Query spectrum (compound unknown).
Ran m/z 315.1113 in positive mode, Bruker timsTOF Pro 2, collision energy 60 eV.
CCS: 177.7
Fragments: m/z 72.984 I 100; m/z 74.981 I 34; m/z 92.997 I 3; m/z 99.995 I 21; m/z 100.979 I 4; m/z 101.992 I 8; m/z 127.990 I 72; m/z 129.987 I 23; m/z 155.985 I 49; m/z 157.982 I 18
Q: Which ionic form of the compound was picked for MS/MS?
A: [M+H]+
Q: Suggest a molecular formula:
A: C14H19ClN2O4
Q: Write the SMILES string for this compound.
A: c1(C(=O)NCCCC(=O)OC)cnc(OC(C)C)c(Cl)c1
